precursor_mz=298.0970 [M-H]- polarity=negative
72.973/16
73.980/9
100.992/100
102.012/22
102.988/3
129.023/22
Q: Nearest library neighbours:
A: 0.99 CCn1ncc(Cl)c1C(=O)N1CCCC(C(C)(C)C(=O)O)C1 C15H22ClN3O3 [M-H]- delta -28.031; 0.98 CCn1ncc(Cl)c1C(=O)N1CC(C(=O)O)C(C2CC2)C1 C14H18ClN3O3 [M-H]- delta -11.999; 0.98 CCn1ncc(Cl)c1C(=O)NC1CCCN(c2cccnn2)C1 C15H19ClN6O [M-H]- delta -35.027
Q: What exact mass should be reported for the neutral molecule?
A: 299.1037
Q: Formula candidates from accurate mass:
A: C13H18ClN3O3 (+2.0 ppm), C7H19ClN7O2P (+5.5 ppm), C9H22N3O4PS (-8.7 ppm), C16H14FN3O2 (-9.1 ppm); 33 CHNOPSFCl formulas within 10 ppm
Q: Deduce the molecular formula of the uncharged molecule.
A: C13H18ClN3O3
Q: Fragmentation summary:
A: 129.023 C5H6ClN2-; 100.992 C3H2ClN2-
Q: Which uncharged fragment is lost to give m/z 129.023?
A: C8H11NO3
Q: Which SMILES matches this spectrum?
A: CCn1ncc(Cl)c1C(=O)N(CC(C)C(=O)O)C1CC1
Q: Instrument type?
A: Bruker timsTOF Pro 2
Q: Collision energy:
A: 40 eV
Q: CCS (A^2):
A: 165.3
